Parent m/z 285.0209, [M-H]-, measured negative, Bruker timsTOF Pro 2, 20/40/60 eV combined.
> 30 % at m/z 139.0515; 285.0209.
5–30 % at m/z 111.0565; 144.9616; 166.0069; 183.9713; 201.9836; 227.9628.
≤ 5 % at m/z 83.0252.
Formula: C12H12Cl2N2O2
Smiles: O=C(CNC(=O)c1ccc(Cl)c(Cl)c1)NC1CC1
Name: N-cyclopropyl-2-[(3,4-dichlorophenyl)formamido]acetamide
